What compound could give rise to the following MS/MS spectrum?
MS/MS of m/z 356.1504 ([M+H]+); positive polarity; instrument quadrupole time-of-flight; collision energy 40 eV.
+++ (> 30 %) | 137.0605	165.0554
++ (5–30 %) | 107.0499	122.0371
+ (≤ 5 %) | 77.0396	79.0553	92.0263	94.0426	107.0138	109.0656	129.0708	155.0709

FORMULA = C20H21NO5
SMILES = COc1cc(OC)cc(C(=O)N2CC(C(=O)O)C(c3ccccc3)C2)c1
